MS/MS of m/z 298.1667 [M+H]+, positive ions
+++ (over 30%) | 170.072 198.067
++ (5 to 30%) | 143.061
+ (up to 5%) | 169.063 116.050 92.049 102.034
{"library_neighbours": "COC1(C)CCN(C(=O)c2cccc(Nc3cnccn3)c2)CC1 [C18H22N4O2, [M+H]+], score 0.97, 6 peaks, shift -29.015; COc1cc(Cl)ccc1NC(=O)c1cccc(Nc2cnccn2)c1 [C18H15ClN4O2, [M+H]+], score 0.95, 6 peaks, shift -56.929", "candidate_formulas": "C16H19N5O (+1.6 ppm), C15H24ClN3O (-4.6 ppm), C9H24N5O4P (+9.5 ppm); 19 CHNOPSFCl formulas within 10 ppm", "formula": "C16H19N5O", "fragments": "198.067 C11H8N3O+; 170.072 C10H8N3+; 169.063 C12H9O+; 143.061 C9H7N2+; 116.050 C8H6N+", "rdbe": "10", "smiles": "CC1CNCCN1C(=O)c1cccc(Nc2cnccn2)c1", "instrument": "Bruker timsTOF Pro 2", "collision_energy": "40 eV", "ccs": "172.3"}
